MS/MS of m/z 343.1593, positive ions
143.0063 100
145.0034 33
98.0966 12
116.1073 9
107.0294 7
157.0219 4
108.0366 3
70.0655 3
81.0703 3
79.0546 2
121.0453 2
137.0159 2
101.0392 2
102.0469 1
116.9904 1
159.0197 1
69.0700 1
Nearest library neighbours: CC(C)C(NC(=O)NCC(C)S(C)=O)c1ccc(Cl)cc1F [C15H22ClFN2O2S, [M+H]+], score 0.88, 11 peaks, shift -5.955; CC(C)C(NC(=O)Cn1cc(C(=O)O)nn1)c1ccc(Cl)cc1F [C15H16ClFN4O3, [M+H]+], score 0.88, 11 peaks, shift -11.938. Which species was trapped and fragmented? [M+H]+. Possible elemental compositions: C13H25F2N2O4P (+0.1 ppm), C17H24ClFN2O2 (+2.9 ppm), C11H23FN4O7 (-8.9 ppm); 53 CHNOPSFCl formulas within 10 ppm. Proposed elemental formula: C17H24ClFN2O2. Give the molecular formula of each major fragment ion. 143.0063 C7H5ClF+; 116.1073 C6H14NO+; 108.0366 C7H5F+; 107.0294 C7H4F+; 98.0966 C6H12N+; 70.0655 C4H8N+. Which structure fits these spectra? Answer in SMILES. C1CCN(C(=O)NC(c2ccc(Cl)cc2F)C(C)C)CC1CO. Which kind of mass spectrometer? Bruker timsTOF Pro 2. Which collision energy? 60 eV. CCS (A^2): 180.0.
